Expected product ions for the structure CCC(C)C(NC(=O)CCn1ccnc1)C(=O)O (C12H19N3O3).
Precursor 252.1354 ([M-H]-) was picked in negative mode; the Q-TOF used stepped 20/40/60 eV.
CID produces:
67.030:24 130.087:50 140.108:22 184.098:100 252.135:16
